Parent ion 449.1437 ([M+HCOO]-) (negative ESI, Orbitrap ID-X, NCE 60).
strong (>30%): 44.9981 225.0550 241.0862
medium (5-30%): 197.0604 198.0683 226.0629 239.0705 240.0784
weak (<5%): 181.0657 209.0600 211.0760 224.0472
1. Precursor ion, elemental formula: C22H25O10-
2. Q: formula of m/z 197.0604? C13H9O2-
3. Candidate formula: C21H24O8
4. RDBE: 10
5. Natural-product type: Shikimates and Phenylpropanoids / Stilbenoids
6. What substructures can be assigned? phenol, alcohol, methoxy, glycoside, benzene ring
7. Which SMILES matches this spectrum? COc1cc(O)cc(C=Cc2ccc(OC3OC(CO)C(O)C(O)C3O)cc2)c1
8. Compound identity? Pinostilbenoside
9. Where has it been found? Pinus sibirica, Pinus sylvestris
